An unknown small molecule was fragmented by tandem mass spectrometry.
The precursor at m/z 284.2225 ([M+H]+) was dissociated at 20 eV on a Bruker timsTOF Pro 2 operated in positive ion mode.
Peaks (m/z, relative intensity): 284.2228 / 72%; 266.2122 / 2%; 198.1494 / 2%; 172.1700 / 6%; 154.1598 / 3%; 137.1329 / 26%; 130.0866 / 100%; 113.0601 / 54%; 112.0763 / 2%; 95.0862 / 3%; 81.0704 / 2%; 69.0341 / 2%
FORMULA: C16H29NO3
SMILES: CC1CC(C)(C)CC(CO)(NC(=O)C2CCOC2C)C1
